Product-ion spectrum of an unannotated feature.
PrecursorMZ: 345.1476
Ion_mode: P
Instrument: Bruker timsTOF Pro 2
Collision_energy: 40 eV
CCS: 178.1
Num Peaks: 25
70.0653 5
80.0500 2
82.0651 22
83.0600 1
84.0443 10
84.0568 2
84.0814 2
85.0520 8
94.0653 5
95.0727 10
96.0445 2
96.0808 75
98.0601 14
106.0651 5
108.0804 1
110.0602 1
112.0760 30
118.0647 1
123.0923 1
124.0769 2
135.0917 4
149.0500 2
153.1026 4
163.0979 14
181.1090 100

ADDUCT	[M+H]+
FORMULA	C16H17FN6O2
SMILES	OC1(Cn2ccnn2)CCN(Cc2nc(-c3ccccc3F)no2)C1
NAME	1-{[3-(2-fluorophenyl)-1,2,4-oxadiazol-5-yl]methyl}-3-[(1H-1,2,3-triazol-1-yl)methyl]pyrrolidin-3-ol
